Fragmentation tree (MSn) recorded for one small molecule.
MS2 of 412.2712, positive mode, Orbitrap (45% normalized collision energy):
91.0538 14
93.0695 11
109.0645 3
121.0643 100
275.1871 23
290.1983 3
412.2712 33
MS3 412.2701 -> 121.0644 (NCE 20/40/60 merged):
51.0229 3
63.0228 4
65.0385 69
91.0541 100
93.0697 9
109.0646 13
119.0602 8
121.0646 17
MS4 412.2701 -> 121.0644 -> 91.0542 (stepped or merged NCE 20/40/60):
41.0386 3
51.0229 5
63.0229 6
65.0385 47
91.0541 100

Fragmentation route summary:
C23H34N5O2+ -(C15H25N5O)-> C8H9O+ -(CH2O)-> C7H7+
Ion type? [M+H]+. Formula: C23H33N5O2. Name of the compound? N-[(2-METHOXYPHENYL)METHYL]-3-{1-[6-(PROPYLAMINO)PYRIMIDIN-4-YL]PIPERIDIN-4-YL}PROPANAMIDE. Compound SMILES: CCCNc1cc(N2CCC(CCC(=O)NCc3ccccc3OC)CC2)ncn1.
